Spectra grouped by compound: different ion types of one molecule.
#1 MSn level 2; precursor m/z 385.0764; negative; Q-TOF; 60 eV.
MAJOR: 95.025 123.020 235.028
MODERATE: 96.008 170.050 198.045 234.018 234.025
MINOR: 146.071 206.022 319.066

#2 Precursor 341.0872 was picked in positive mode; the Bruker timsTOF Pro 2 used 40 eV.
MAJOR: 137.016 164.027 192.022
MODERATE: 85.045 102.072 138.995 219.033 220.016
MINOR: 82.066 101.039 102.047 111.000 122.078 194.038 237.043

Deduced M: 340.0782 from 385.0764 as [M+HCOO]-; 340.0799 from 341.0872 as [M+H]+.
{"formula": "C16H15ClF2N2O2", "fragments": "from the [M+HCOO]- precursor, 319.066 C16H13ClFN2O2-; 235.028 C11H8ClN2O2-; 123.020 C5H3N2O2-; 95.025 C4H3N2O-", "smiles": "O=C(Cc1coc(-c2ccc(Cl)cc2)n1)NC1CCC(F)(F)C1"}
